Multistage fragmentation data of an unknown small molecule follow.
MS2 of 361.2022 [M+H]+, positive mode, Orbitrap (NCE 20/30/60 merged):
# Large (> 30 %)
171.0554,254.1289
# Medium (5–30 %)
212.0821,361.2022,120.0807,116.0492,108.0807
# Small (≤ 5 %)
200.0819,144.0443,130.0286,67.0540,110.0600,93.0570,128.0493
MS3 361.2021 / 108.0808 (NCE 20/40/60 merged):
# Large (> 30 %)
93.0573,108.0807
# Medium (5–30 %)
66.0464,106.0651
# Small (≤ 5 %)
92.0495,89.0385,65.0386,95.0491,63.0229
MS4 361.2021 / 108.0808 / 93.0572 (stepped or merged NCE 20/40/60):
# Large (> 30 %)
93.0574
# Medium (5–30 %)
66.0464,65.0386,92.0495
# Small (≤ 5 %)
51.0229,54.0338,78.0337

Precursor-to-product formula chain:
C22H25N4O+, minus C15H15N3O gives C7H10N+, minus CH3 gives C6H7N+
FORMULA: C22H24N4O
SMILES: N(C)(c1ccccc1)C1CCN(C(=O)c2ccnn2-c2ccccc2)CC1
NAME: N-methyl-N-phenyl-1-(1-phenyl-1H-pyrazole-5-carbonyl)piperidin-4-amine
